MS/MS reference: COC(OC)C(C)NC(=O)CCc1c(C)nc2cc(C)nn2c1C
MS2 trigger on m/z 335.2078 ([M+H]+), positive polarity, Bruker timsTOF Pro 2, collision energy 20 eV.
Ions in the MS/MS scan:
- Strong (> 30 %): 303.182 [C16H23N4O2+]
- Medium (5–30 %): 88.077 [C4H10NO+] 174.103 [C10H12N3+] 216.114 [C12H14N3O+] 271.156 [C15H19N4O+]
- Weak (≤ 5 %): 335.209 [C17H27N4O3+]
Ion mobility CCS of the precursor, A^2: 177.9
